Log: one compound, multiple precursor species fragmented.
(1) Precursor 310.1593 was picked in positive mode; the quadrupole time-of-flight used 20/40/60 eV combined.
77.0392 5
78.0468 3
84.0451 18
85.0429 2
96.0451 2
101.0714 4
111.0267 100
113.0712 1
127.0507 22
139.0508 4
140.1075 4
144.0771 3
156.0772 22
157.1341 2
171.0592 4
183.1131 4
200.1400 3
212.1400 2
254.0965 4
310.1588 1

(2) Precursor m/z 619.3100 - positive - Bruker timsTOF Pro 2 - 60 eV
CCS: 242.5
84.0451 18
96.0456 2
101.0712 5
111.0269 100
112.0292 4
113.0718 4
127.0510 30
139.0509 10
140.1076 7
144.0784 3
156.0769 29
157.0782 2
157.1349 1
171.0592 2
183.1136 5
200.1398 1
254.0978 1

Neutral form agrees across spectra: 309.1520 from 310.1593 as [M+H]+; 309.1514 from 619.3100 as [2M+H]+.
- what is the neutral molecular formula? C15H23N3O2S
- Major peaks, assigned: from the [M+H]+ precursor, 156.0772 C6H10N3O2+; 140.1075 C8H14NO+; 127.0507 C5H7N2O2+; 111.0267 C6H7S+; 84.0451 C4H6NO+
- Structure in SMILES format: Cc1ccc(CNC(=O)NC2CC(=O)N(C(C)(C)C)C2)s1
